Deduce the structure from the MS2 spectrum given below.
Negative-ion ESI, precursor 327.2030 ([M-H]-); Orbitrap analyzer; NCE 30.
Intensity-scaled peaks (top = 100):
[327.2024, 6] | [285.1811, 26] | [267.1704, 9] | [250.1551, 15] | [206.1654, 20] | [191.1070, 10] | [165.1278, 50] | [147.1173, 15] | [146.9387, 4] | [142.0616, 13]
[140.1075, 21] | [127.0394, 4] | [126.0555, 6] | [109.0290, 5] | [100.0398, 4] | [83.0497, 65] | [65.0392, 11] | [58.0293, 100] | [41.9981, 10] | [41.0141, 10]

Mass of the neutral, [M-H]- basis: 327.2030 + 1.0073 = 328.2103 Da
Neutral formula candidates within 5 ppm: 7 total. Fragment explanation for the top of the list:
C9H29N8O3P +0.8 ppm, 80%
C13H30F2N4OS -1.7 ppm, 62%
C15H28N4O4 -2.4 ppm, 99%
Fragment-based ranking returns C15H28N4O4; error = -2.4 ppm, RDBE = 4.
With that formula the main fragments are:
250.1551 C13H20N3O2-, loss of C2H7NO2
206.1654 C12H20N3-, loss of C3H7NO4
165.1278 C11H17O-, loss of C4H10N4O3
142.0616 C5H8N3O2-, loss of C10H19NO2
140.1075 C8H14NO-, loss of C7H13N3O3
83.0497 C5H7O-, loss of C10H20N4O3
58.0293 C2H4NO-, loss of C13H23N3O3
Compound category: Organic acids and derivatives > Carboxylic acids and derivatives > Amino acids, peptides, and analogues
Assigned: Peramivir / C15H28N4O4 / CCC(CC)C(NC(C)=O)C1C(N=C(N)N)CC(C(=O)O)C1O
